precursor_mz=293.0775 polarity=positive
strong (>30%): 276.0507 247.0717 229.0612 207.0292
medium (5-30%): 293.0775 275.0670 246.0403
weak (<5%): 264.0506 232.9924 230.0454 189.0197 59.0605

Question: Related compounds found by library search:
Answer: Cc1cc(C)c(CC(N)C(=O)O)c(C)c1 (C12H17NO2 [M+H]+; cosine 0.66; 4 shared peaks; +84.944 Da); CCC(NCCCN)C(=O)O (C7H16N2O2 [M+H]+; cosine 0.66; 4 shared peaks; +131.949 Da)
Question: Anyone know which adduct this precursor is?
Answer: [M+H]+
Question: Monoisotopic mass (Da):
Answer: 292.0695
Question: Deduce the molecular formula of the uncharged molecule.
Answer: C13H12N2O6
Question: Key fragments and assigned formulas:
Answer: 276.0507 C13H10NO6+, 275.0670 C13H11N2O5+, 247.0717 C12H11N2O4+, 246.0403 C12H8NO5+, 229.0612 C12H9N2O3+
Question: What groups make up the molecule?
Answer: carboxylic acid; amide; phenol; primary amine; benzene ring
Question: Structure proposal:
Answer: NC(CNC(=O)c1cc2ccc(O)cc2oc1=O)C(=O)O
Question: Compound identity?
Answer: HADA
Question: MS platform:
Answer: Orbitrap ID-X
Question: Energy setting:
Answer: NCE 20
